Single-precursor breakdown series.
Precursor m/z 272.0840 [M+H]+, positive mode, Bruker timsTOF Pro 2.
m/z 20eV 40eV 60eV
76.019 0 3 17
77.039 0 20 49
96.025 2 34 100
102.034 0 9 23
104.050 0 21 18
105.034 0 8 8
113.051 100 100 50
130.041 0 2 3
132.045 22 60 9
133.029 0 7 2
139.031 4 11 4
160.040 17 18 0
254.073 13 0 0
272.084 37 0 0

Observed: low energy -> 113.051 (C5H6FN2+) base peak; high energy -> 96.025 (C5H3FN+) base peak.
fragments: 254.073 C14H9FN3O+, 160.040 C9H6NO2+, 139.031 C6H4FN2O+, 113.051 C5H6FN2+, 104.050 C7H6N+, 102.034 C7H4N+, 96.025 C5H3FN+, 77.039 C6H5+
formula: C14H10FN3O2
smiles: O=C(Cc1noc2ccccc12)Nc1ccc(F)cn1
